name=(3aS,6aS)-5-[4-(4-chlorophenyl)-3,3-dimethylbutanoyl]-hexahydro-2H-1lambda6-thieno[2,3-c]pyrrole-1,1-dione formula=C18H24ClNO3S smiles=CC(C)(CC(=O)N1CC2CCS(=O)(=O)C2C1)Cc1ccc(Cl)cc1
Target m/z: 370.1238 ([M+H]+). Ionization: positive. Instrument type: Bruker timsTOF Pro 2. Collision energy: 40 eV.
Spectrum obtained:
mass=209.074, height=314
mass=191.063, height=418
mass=167.064, height=442
mass=163.032, height=64
mass=162.059, height=908
mass=156.095, height=306
mass=139.032, height=125
mass=125.016, height=999
